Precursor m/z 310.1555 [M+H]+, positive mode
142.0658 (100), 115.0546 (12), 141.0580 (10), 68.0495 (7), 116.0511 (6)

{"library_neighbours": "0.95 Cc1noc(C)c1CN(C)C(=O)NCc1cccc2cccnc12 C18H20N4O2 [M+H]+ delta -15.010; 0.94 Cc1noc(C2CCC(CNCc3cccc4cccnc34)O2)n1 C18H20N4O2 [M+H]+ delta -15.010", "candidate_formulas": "C18H19N3O2 (+1.6 ppm), C15H20FN3O3 (-2.1 ppm), C15H23ClF3N (+3.6 ppm), C13H20ClN7 (+4.4 ppm), C12H24ClN3O4 (+8.7 ppm); 26 CHNOPSFCl formulas within 10 ppm", "formula": "C18H19N3O2", "precursor_ion": "C18H20N3O2+", "groups": "amide, benzene ring, pyridine", "smiles": "Cc1noc(C)c1CN(C)C(=O)Cc1cccc2cccnc12", "instrument": "Bruker timsTOF Pro 2", "collision_energy": "60 eV", "ccs": "167.9"}
